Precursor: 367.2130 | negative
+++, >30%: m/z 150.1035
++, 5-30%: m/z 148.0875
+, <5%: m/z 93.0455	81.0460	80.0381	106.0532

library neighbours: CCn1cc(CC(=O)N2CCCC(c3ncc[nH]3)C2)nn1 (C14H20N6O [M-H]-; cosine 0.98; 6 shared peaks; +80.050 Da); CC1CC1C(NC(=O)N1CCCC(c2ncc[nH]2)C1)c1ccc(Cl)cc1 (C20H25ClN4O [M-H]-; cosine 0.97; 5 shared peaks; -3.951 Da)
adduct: [M-H]-
candidate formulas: C21H28N4O2 (-2.6 ppm), C14H28N10S (-4.4 ppm), C16H34ClFN4S (+7.1 ppm); 38 CHNOPSFCl formulas within 10 ppm
formula: C21H28N4O2
fragments: 150.1035 C8H12N3-, 148.0875 C8H10N3-, 93.0455 C5H5N2-
smiles: C1OCCC1CC(NC(=O)N1CCCC(c2ncc[nH]2)C1)c1ccccc1
instrument: Bruker timsTOF Pro 2
collision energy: 60 eV
ccs: 202.7
